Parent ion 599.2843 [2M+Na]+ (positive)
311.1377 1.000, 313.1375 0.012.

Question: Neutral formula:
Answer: C16H20N2O3
Question: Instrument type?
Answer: Bruker timsTOF Pro 2
Question: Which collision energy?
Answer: stepped 20/40/60 eV
Question: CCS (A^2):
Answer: 245.9
